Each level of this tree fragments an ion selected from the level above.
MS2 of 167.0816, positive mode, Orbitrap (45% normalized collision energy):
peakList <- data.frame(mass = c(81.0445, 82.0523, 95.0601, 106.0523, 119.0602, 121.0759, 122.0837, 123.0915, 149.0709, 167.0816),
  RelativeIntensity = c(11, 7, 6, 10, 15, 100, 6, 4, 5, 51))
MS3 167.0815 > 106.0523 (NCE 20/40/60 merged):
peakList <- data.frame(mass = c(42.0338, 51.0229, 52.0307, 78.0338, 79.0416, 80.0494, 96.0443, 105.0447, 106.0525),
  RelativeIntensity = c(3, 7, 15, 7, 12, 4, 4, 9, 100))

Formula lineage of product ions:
C8H11N2O2+ -(C2H5O2)-> C6H6N2+
- Ionized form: [M+H]+
- What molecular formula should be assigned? C8H10N2O2
- SMILES: O=C(O)C1CCn2ccnc2C1
